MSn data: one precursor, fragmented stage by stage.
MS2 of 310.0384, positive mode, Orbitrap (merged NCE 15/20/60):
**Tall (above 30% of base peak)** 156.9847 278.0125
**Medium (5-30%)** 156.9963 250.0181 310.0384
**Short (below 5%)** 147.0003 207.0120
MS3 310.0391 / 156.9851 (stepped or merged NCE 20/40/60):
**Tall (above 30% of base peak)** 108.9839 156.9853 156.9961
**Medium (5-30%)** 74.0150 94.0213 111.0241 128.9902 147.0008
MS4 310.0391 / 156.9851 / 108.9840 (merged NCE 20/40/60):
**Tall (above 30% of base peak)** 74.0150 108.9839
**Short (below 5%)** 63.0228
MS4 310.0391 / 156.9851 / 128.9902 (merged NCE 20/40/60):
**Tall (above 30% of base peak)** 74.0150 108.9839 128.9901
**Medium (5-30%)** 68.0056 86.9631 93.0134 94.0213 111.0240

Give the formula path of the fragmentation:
C13H10ClFN3O3+, minus C6H7N3O2 gives C7H3ClFO+, minus CHFO gives C6H2Cl+
C13H10ClFN3O3+, minus C6H7N3O2 gives C7H3ClFO+, minus CO gives C6H3ClF+
Adduct: [M+H]+
Formula: C13H9ClFN3O3
Smiles: COC(=O)c1nccnc1NC(=O)c1cc(Cl)ccc1F
